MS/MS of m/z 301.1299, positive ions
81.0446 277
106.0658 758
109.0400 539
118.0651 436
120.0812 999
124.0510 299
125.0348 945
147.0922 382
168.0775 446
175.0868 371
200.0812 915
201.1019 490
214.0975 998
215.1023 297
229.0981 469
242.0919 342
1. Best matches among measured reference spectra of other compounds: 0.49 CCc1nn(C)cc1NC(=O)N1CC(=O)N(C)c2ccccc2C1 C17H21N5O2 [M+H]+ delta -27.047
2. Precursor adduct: [M+H]+
3. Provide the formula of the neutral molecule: C15H16N4O3
4. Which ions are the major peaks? 125.0348 C5H5N2O2+, 120.0812 C8H10N+, 106.0658 C7H8N+
5. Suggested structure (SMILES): Cc1nnc(CC(=O)N2CCN(c3ccccc3)C(=O)C2)o1
6. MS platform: Bruker timsTOF Pro 2
7. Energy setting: 40 eV
8. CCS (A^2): 165.2
